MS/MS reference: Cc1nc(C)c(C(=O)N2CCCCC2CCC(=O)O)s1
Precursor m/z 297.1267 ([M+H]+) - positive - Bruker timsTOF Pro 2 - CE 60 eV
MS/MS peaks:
[67.055,32], [70.065,11], [70.995,93], [73.011,25], [77.039,27], [79.055,38], [81.070,45], [84.081,11], [91.055,17], [93.070,22], [95.086,61], [96.081,11], [110.097,19], [112.022,100], [114.038,59], [138.092,23], [140.017,35], [140.053,10], [140.108,29]
